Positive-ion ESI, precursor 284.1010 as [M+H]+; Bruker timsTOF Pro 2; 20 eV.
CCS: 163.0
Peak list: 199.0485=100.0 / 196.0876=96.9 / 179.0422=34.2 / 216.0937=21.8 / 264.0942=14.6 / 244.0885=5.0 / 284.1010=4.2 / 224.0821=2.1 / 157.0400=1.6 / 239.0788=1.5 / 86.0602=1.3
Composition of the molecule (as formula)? C13H12F3N3O. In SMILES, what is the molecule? C=CCNC(=O)CNc1ccc(C(F)(F)F)c(C#N)c1.
